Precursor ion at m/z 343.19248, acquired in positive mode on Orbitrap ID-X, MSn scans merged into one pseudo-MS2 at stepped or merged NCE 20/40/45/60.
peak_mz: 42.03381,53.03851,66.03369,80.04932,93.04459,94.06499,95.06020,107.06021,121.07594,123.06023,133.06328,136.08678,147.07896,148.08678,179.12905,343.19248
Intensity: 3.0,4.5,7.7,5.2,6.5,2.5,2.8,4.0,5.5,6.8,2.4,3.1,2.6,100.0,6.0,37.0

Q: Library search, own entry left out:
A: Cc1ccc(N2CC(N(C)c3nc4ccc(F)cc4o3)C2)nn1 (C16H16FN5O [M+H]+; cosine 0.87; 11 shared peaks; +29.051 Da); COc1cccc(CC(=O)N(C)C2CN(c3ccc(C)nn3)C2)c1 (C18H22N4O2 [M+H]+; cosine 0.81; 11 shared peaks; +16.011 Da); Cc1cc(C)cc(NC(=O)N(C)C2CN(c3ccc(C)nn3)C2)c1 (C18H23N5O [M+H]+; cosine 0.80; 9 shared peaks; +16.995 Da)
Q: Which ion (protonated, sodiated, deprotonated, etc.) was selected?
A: [M+H]+
Q: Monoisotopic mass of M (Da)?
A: 342.1856
Q: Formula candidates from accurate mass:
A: C9H21F3N10O (0.0 ppm), C19H23FN4O (-1.1 ppm), C16H32F2OS2 (-3.1 ppm), C18H30O4S (-3.7 ppm), C16H24F2N4O2 (-4.5 ppm); 21 CHNOPSFCl formulas within 5 ppm
Q: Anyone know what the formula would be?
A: C19H23FN4O
Q: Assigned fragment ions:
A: 179.12905 C9H15N4+, 148.08678 C8H10N3+, 123.06023 C8H8F+, 121.07594 C7H9N2+, 93.04459 C5H5N2+, 80.04932 C5H6N+, 66.03369 C4H4N+, 53.03851 C4H5+
Q: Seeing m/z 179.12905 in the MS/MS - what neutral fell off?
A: C10H9FO
Q: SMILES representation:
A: Cc1ccc(N2CC(N(C)C(=O)CCc3ccc(F)c(C)c3)C2)nn1
